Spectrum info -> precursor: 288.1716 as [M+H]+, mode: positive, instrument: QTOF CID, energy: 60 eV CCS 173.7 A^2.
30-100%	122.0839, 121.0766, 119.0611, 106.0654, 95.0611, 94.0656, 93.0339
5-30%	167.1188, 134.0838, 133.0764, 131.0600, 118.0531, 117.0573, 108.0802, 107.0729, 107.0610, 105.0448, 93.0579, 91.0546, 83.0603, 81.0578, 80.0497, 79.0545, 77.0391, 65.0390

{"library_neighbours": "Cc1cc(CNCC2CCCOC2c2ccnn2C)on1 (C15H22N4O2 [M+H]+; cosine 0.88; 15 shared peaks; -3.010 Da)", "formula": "C16H21N3O2", "smiles": "C1(CNC(=O)C#CC2CC2)CCCOC1c1ccnn1C", "name": "3-cyclopropyl-N-{[(2R,3S)-2-(1-methyl-1H-pyrazol-5-yl)oxan-3-yl]methyl}prop-2-ynamide"}
